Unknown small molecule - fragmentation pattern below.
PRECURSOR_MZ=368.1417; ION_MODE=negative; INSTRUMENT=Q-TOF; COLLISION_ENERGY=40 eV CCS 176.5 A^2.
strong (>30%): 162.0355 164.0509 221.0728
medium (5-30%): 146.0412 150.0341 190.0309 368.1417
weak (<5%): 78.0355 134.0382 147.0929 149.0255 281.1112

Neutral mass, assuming [M-H]-: 368.1417 + 1.0073 = 369.1490 Da.
Elemental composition C20H20FN3O3 (+0.3 ppm, RDBE 12), picked from 76 formulas within 10 ppm.
Reading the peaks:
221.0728 C11H10FN2O2-, loss of C9H9NO
190.0309 C10H5FNO2-, loss of C10H14N2O
162.0355 C9H5FNO-, loss of C11H14N2O2
147.0929 C9H11N2-, loss of C11H8FNO3
146.0412 C9H5FN-, loss of C11H14N2O3
Possible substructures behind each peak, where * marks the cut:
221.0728 *N(C)C(=O)C1CC(=O)Nc2cc(F)ccc21
190.0309 *C(=O)C1CC(=O)Nc2cc(F)ccc21
162.0355 *C1CC(=O)Nc2cc(F)ccc21
Verdict: CN(C(=O)C1CC(=O)Nc2cc(F)ccc21)C1CCOC1c1cccnc1 (formula C20H20FN3O3).
